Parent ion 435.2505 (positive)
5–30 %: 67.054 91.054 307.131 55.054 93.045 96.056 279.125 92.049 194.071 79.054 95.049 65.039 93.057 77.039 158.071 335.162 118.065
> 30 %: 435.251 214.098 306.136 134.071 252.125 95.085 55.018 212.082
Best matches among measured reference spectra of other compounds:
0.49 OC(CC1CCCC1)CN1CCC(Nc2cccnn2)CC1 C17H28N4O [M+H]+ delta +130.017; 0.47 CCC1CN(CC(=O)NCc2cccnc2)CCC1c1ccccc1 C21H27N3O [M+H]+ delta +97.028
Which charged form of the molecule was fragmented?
[M+H]+
Formulas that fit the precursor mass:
C24H30N6O2 (+0.5 ppm), C12H33F2N10O3P (-2.4 ppm), C19H31ClN10 (+2.4 ppm), C23H34N2O6 (+3.5 ppm), C15H37Cl2FN8O (-4.4 ppm); 48 CHNOPSFCl formulas within 5 ppm
Predicted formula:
C24H30N6O2
Precursor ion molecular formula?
C24H31N6O2+
Annotate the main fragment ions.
306.136 C17H16N5O+; 252.125 C14H14N5+; 214.098 C12H12N3O+
SMILES:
C=CC(=O)Nc1cccc(Nc2cc(N3CCCCC3CCO)nc3c(CC)cnn23)c1
Annotated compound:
CDK12-IN-E9
Instrument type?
Orbitrap ID-X, MSn scans merged into one pseudo-MS2
Energy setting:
merged NCE 20/40/60
